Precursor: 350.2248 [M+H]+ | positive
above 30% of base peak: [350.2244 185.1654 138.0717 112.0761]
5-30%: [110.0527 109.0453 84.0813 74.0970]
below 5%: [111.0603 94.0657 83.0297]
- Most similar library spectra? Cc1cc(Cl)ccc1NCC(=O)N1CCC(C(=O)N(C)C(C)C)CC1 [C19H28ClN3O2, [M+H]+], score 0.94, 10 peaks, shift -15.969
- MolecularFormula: C19H28FN3O2
- Precursor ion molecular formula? C19H29FN3O2+
- What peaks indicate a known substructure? 109.0453 = fluorobenzyl; 84.0813 = tetrahydropyridinium (piperidine type)
- Write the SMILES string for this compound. C1(C(=O)N(C)C(C)C)CCN(C(=O)CNc2ccc(F)c(C)c2)CC1
- Instrument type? Bruker timsTOF Pro 2
- Which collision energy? 20/40/60 eV combined
- Collision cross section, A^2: 186.0
